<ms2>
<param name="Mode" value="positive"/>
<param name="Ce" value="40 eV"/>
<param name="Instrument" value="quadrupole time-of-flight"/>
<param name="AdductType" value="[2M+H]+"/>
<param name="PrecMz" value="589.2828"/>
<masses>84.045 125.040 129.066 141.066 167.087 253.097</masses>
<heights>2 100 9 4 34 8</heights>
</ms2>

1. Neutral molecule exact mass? 294.1380
2. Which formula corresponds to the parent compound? C15H19FN2O3
3. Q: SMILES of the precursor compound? CC(C)Oc1ccc(CNC(=O)C2CCC(=O)N2)cc1F
